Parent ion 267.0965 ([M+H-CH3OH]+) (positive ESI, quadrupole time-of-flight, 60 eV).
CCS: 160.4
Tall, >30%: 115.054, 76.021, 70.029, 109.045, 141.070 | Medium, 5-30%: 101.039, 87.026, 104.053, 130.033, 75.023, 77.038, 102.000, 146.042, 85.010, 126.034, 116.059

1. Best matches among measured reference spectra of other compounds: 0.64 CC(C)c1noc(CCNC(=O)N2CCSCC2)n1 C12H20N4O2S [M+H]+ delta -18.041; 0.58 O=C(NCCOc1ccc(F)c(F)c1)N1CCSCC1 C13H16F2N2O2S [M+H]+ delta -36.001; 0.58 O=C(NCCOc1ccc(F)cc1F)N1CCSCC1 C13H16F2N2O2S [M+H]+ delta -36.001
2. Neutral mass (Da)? 298.1151
3. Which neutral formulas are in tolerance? C15H23O2PS (-0.7 ppm), C14H19FN2O2S (+1.0 ppm), C11H17F3N2O4 (+4.7 ppm), C19H16F2O (-5.0 ppm); 35 CHNOPSFCl formulas within 10 ppm
4. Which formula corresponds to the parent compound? C14H19FN2O2S
5. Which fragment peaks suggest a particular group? 109.045 = fluorobenzyl; 77.038 = phenyl
6. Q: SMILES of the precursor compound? C1CN(C(=O)NCC(OC)c2ccc(F)cc2)CCS1
